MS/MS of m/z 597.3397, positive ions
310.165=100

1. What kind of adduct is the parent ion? [2M+Na]+
2. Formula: C15H21N5O
3. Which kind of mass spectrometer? Bruker timsTOF Pro 2
4. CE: stepped 20/40/60 eV
5. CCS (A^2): 246.3
